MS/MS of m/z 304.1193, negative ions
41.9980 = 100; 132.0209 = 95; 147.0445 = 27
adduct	[M-H]-
formula	C16H19NO5
diagnostic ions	41.9980 = cyanate
groups	amide; alcohol; methoxy; benzene ring; furan
smiles	COc1cccc2cc(C(=O)NCC3(O)CCOCC3)oc12
instrument	Orbitrap ID-X
collision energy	60% (normalized)
